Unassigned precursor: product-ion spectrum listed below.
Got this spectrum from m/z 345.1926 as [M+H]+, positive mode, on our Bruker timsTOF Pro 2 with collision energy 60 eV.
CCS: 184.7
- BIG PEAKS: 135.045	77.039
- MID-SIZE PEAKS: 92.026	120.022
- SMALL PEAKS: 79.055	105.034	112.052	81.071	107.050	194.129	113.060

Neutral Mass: 344.1848
Precursor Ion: C18H25N4O3+
Fragments: 135.045 C8H7O2+; 92.026 C4H2N3+; 77.039 C6H5+
Formula: C18H24N4O3
Groups: amide, methoxy, benzene ring
Name: 2-methoxy-N-[(1R,2R)-2-[(4-methyl-5-oxo-4,5-dihydro-1H-1,2,4-triazol-3-yl)methyl]cyclohexyl]benzamide
Smiles: COc1ccccc1C(=O)NC1CCCCC1Cc1n[nH]c(=O)n1C
